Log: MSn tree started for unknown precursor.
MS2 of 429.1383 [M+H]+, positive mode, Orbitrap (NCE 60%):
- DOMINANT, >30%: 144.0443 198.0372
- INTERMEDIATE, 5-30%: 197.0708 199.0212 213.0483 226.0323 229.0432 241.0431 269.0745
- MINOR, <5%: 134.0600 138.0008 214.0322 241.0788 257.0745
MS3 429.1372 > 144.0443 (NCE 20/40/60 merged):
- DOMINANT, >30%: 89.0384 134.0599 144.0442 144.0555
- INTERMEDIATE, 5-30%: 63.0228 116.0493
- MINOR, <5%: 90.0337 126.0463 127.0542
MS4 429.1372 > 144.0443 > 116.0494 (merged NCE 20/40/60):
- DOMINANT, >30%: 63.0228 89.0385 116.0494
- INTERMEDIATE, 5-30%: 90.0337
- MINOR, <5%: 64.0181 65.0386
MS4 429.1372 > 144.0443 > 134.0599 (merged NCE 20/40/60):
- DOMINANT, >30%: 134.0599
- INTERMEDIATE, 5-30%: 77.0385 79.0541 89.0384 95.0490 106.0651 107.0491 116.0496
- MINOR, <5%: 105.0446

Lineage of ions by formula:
C24H21N4O2S+ -(C15H15N3OS)-> C9H6NO+ -(CO)-> C8H6N+
What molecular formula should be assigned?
C24H20N4O2S
Structure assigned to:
N-[(6-ETHYL-5-OXO-5,6-DIHYDROPYRIDO[2,3-B][1,5]BENZOTHIAZEPIN-9-YL)METHYL]-1H-INDOLE-4-CARBOXAMIDE
Propose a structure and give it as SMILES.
CCN1C(=O)c2cccnc2Sc2cc(CNC(=O)c3cccc4[nH]ccc34)ccc21
